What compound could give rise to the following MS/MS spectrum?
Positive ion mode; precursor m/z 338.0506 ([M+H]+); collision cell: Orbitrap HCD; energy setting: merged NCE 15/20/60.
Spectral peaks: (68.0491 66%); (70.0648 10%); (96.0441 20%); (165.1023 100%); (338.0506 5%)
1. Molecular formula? C14H16BrN3O2
2. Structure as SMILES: Cc1nc(CN2CCC(Oc3ccncc3Br)C2)co1
